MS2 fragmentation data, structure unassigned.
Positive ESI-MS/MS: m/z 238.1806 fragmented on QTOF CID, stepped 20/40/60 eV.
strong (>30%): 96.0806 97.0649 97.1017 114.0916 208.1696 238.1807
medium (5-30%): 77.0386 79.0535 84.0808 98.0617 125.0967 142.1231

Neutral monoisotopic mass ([M+H-H2O]+): 238.1806 + 17.0033 = 255.1839 Da
Accurate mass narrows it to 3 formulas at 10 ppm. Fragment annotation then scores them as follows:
C14H25NO3 +1.7 ppm, 76%
C7H22FN7O2 +7.8 ppm, 35%
The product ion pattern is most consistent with C14H25NO3 (mass error +1.7 ppm, RDBE 3).
Which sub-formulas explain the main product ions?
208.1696 C13H22NO+, loss of formaldehyde (CH2O)
142.1231 C8H16NO+, loss of C6H8O
114.0916 C6H12NO+, loss of C8H12O
97.1017 C7H13+, loss of C7H11NO2
97.0649 C6H9O+, loss of C8H15NO
96.0806 C6H10N+, loss of C8H14O2
84.0808 C5H10N+, loss of C9H14O2
Matched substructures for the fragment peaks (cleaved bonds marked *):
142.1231 *NC(=O)CC1CCCCC1
114.0916 *NCC1(*)CCOCC1
97.1017 *CC1CCCCC1
97.0649 *CC1(*)CCOCC1
Our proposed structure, O=C(CC1CCCCC1)NCC1(O)CCOCC1, matches the formula C14H25NO3.
